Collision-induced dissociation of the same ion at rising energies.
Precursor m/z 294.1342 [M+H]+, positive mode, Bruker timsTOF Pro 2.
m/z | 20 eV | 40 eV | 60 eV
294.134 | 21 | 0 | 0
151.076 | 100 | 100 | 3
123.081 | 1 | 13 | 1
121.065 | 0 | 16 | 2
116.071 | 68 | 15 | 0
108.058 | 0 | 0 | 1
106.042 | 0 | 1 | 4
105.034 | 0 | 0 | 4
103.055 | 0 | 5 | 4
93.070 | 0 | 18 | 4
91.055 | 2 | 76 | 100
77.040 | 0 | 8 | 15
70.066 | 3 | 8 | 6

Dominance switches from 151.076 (C9H11O2+) to 91.055 (C7H7+) across the collision energy range.
Q: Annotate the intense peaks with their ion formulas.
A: 151.076 C9H11O2+; 123.081 C8H11O+; 121.065 C8H9O+; 116.071 C5H10NO2+; 93.070 C7H9+; 91.055 C7H7+; 77.040 C6H5+
Q: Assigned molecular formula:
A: C15H19NO5
Q: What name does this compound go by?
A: (2R)-1-[2-(2,6-dimethoxyphenyl)acetyl]pyrrolidine-2-carboxylic acid
Q: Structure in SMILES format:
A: COc1cccc(OC)c1CC(=O)N1CCCC1C(=O)O
